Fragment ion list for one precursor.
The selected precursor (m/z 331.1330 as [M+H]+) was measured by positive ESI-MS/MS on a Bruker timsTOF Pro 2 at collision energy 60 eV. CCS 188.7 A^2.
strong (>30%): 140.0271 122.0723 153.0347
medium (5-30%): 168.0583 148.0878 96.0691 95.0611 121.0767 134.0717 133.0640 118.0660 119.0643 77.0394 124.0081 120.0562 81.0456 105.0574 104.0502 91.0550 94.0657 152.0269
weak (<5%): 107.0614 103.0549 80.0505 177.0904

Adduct [M+H]+ -> M = 331.1330 - 1.0073 = 330.1257 Da
64 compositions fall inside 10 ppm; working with C17H19ClN4O (+3.0 ppm; RDBE 10).
Can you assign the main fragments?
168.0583 C9H11ClN+, loss of C8H9N3O
148.0878 C8H10N3+, loss of C9H10ClNO
140.0271 C7H7ClN+, loss of C10H13N3O
96.0691 C5H8N2+, loss of C12H12ClN2O
95.0611 C5H7N2+, loss of C12H13ClN2O
This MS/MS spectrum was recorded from CCc1ccc(NCc2cc(-c3cnn(C)c3C)no2)cc1Cl, which has the formula C17H19ClN4O.
